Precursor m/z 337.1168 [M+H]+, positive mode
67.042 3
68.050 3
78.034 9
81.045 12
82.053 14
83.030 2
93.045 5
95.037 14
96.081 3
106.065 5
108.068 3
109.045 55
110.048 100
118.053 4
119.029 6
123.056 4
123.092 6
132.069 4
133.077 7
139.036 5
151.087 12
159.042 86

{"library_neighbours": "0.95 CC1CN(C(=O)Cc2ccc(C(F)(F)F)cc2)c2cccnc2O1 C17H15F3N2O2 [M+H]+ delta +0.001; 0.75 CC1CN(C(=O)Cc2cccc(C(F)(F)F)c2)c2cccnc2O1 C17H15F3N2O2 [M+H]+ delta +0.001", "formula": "C17H15F3N2O2", "fragments": "159.042 C8H6F3+, 151.087 C8H11N2O+, 110.048 C5H6N2O+, 109.045 C7H6F+, 95.037 C5H5NO+, 82.053 C4H6N2+, 81.045 C4H5N2+, 78.034 C5H4N+", "groups": "amide; benzene ring; pyridine; trifluoromethyl", "smiles": "CC1CN(C(=O)Cc2ccccc2C(F)(F)F)c2cccnc2O1", "instrument": "Bruker timsTOF Pro 2", "collision_energy": "60 eV", "ccs": "170.1"}
